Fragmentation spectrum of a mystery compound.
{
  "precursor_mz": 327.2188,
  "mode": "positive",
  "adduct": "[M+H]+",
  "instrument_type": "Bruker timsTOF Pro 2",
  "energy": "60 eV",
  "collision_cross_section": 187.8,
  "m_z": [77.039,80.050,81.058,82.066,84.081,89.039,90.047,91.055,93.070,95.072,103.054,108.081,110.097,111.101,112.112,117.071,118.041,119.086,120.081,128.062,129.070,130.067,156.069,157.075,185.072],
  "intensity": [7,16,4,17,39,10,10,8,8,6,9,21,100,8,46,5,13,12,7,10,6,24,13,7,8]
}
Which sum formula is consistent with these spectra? C19H26N4O. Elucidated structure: CCN1CCC(N(C)C(=O)c2ccc(Cn3ccnc3)cc2)CC1. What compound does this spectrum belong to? N-(1-ethylpiperidin-4-yl)-4-[(1H-imidazol-1-yl)methyl]-N-methylbenzamide.
